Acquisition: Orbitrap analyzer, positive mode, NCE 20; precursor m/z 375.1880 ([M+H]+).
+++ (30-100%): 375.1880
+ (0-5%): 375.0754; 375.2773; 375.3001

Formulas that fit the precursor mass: C16H30N4O2S2 (-0.8 ppm), C11H31ClN8S2 (+1.5 ppm), C18H28ClF5 (+2.0 ppm); 37 CHNOPSFCl formulas within 5 ppm. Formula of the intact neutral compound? C16H30N4O2S2.
